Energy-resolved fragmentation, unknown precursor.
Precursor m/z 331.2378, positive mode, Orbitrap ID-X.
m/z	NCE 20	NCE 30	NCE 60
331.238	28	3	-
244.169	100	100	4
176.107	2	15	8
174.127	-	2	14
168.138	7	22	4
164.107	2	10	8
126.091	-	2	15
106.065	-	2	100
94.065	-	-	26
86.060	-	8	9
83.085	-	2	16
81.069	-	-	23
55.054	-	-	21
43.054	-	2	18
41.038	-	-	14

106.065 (C7H8N+) becomes the base peak at high energy, while 244.169 (C16H22NO+) holds that role at low energy.
1. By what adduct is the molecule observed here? [M+H]+
2. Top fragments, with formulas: 244.169 C16H22NO+; 176.107 C11H14NO+; 174.127 C12H16N+; 168.138 C10H18NO+; 126.091 C7H12NO+; 106.065 C7H8N+; 94.065 C6H8N+; 83.085 C6H11+
3. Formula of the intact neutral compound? C20H30N2O2
4. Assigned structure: CC(C)NC(=O)C1(c2ccc(NC(=O)C(C)C)cc2)CCCCC1
